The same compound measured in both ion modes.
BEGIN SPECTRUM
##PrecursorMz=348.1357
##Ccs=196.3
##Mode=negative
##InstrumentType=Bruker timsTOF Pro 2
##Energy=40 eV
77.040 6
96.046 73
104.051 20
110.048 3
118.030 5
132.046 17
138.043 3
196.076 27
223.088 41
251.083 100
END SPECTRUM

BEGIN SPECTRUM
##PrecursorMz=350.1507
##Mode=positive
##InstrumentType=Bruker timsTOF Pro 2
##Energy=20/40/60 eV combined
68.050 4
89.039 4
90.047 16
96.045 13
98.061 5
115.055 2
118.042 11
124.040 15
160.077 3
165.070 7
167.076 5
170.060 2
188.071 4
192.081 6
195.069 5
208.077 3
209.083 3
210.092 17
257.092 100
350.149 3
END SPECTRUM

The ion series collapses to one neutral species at 349.1430 from 348.1357 as [M-H]-; 349.1434 from 350.1507 as [M+H]+.
1. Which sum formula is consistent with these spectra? C20H19N3O3
2. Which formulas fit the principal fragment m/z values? from the [M-H]- precursor, 251.083 C15H11N2O2-; 223.088 C14H11N2O-; 196.076 C13H10NO-; 104.051 C7H6N-; 96.046 C5H6NO-
3. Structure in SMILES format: c1cccc(NC(=O)c2cccc(CNC(=O)c3oc(C)nc3C)c2)c1
